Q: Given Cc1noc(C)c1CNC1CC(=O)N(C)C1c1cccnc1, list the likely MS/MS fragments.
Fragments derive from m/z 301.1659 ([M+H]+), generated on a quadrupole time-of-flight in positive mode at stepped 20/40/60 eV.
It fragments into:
92.051 <6> "C6H6N+"
94.066 <13> "C6H8N+"
110.061 <40> "C6H8NO+"
123.092 <17> "C7H11N2+"
175.087 <11> "C10H11N2O+"
192.114 <35> "C10H14N3O+"
220.109 <11> "C11H14N3O2+"
301.166 <100> "C16H21N4O2+"
